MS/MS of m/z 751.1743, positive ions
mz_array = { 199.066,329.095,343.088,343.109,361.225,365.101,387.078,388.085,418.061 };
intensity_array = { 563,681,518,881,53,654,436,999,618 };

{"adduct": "[2M+Na]+", "neutral_mass": "364.0915", "formula": "C17H20N2O3S2", "groups": "amide; sulfonamide; benzene ring; thiophene", "smiles": "O=C(CCNS(=O)(=O)Cc1ccccc1)N1CCc2sccc2C1", "instrument": "Bruker timsTOF Pro 2", "collision_energy": "60 eV", "ccs": "253.0"}
